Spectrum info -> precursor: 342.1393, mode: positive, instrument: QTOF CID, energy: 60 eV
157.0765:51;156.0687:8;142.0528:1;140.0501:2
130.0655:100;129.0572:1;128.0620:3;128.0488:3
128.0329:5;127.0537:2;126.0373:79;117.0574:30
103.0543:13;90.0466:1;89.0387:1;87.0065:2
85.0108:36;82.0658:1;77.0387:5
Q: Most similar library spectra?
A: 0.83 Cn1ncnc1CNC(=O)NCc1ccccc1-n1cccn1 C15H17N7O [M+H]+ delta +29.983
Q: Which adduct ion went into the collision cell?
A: [M+H]+
Q: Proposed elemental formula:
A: C17H19N5OS
Q: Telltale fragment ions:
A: 77.0387 = phenyl
Q: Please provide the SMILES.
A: Cc1nc(C(C)NC(=O)NCc2ccccc2-n2cccn2)cs1
Q: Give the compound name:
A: 3-[1-(2-methyl-1,3-thiazol-4-yl)ethyl]-1-{[2-(1H-pyrazol-1-yl)phenyl]methyl}urea
